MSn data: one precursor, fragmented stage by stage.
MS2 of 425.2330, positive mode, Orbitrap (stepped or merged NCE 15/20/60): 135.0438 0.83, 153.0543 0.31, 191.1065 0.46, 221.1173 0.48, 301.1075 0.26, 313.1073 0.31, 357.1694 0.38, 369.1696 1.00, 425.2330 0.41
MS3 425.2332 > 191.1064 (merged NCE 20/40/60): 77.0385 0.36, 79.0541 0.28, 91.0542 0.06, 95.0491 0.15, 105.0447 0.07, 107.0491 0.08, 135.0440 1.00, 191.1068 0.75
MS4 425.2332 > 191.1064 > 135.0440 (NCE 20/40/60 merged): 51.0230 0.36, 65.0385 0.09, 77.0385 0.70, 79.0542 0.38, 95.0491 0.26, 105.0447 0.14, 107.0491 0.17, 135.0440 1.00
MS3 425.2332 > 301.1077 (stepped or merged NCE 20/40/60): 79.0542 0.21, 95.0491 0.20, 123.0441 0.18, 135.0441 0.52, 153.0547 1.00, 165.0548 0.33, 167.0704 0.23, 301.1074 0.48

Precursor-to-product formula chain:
C26H33O5+ -(C14H18O3)-> C12H15O2+ -(C4H8)-> C8H7O2+
C26H33O5+ -(C9H16)-> C17H17O5+
Adduct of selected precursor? [M+H]+. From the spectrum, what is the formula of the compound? C26H32O5. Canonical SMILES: COc1c(CC=C(C)C)c(O)cc2c1CC(c1ccc(O)c(CC=C(C)C)c1O)CO2. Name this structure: Licoricidin.
